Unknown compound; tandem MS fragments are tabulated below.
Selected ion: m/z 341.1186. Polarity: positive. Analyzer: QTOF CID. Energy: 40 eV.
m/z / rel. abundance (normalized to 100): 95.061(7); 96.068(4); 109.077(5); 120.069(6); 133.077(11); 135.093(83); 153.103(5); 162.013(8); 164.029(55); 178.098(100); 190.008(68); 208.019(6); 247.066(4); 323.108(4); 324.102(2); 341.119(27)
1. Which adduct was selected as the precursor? [M+H]+
2. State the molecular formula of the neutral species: C16H16N6OS
3. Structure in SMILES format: Cc1cn2c(n1)CCC(NC(=O)c1csc(-c3ncccn3)n1)C2
4. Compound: N-{2-methyl-5H,6H,7H,8H-imidazo[1,2-a]pyridin-6-yl}-2-(pyrimidin-2-yl)-1,3-thiazole-4-carboxamide
